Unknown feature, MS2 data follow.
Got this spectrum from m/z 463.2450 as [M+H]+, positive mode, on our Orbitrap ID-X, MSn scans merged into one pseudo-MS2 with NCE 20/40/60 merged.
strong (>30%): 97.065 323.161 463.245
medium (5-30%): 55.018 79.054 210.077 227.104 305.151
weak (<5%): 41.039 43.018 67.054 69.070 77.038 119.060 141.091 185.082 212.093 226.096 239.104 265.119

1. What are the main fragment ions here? 323.161 C17H19N6O+; 305.151 C17H17N6+; 210.077 C11H8N5+; 97.065 C6H9O+; 55.018 C3H3O+
2. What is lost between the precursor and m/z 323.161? C8H12O2
3. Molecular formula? C25H30N6O3
4. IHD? 14
5. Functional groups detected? aniline nitrogen; benzene ring; morpholine; pyrazole; pyrimidine
6. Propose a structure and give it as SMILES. Nc1ccc(-c2nc(N3CC4CCC(C3)O4)c3cnn(C4CCC5(CC4)OCCO5)c3n2)cc1
